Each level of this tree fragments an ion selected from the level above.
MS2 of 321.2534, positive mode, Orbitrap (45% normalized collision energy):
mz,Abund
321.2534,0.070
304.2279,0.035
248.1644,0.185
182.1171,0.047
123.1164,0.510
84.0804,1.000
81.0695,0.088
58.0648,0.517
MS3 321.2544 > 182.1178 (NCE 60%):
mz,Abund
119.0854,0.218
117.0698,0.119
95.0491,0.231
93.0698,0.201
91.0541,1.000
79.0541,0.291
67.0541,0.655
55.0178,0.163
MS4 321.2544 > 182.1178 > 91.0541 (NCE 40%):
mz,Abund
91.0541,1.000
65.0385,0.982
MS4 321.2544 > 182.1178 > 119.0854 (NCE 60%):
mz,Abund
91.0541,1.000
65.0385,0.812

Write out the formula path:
C19H33N2O2+ -(C9H17N)-> C10H16NO2+ -(C3H9NO2)-> C7H7+
C19H33N2O2+ -(C9H17N)-> C10H16NO2+ -(CH5NO2)-> C9H11+
By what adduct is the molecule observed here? [M+H]+. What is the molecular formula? C19H32N2O2. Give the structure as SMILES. CC1(C)CC(NC(=O)C2CC3CCCC(C2)C3=O)CC(C)(C)N1. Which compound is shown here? 9-oxo-N-(2,2,6,6-tetramethyl-4-piperidinyl)bicyclo[3.3.1]nonane-3-carboxamide.
